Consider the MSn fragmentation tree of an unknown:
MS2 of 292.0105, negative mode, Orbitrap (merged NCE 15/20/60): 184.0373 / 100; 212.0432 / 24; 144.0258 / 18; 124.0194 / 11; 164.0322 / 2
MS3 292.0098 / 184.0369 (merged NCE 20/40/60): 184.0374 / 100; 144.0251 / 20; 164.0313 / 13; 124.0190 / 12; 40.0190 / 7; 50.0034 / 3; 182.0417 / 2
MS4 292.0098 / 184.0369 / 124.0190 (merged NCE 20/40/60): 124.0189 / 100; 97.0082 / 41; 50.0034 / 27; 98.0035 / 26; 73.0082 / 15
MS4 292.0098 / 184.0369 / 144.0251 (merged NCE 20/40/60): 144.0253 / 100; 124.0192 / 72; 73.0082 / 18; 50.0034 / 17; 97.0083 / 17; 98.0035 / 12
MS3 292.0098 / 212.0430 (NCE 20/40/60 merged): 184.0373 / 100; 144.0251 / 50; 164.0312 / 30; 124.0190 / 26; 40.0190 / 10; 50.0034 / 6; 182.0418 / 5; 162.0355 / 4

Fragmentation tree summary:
C10H6ClF3N3O2-, minus CHClO2 gives C9H5F3N3-
{"adduct": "[M+Cl]-", "formula": "C10H6F3N3O2", "name": "1-[3-(trifluoromethyl)phenyl]-1H-1,2,3-triazole-4-carboxylic acid", "smiles": "O=C(O)c1cn(-c2cccc(C(F)(F)F)c2)nn1"}
